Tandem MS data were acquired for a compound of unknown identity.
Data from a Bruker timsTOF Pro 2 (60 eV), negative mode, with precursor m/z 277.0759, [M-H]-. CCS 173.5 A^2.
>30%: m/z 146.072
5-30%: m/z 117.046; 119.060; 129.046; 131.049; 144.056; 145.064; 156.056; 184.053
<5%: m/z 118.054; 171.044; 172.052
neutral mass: 278.0837
precursor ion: C12H13N4O2S-
fragments: 146.072 C8H8N3-; 144.056 C8H6N3-; 129.046 C8H5N2-; 119.060 C7H7N2-; 117.046 C7H5N2-
formula: C12H14N4O2S
rdbe: 8
groups: amide, thioether, benzene ring, pyrazole
smiles: C(N)(=O)CSCC(=O)Nc1ccc(C)c2cn[nH]c12
